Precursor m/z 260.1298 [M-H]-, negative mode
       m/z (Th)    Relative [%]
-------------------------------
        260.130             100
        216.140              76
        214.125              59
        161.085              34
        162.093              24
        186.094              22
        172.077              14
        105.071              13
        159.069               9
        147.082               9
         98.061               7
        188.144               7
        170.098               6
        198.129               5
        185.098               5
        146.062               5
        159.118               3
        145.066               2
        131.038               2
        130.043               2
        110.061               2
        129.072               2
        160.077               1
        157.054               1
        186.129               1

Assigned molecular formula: C15H19NO3
Which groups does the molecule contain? carboxylic acid, amide, benzene ring
Give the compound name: 2-[N-(cyclopropylmethyl)-1-(2-ethylphenyl)formamido]acetic acid
Suggested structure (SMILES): CCc1ccccc1C(=O)N(CC(=O)O)CC1CC1
Which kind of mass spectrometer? Bruker timsTOF Pro 2
Collision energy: 20/40/60 eV combined
CCS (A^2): 165.3
